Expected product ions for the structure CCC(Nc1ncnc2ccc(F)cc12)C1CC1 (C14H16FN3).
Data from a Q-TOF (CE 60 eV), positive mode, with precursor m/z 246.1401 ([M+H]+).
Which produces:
strong (>30%): 148.0330 147.0360 [C8H4FN2+] 120.0248 100.0185
medium (5-30%): 176.0623 [C9H7FN3+] 164.0618 [C8H7FN3+] 137.0515 110.0403
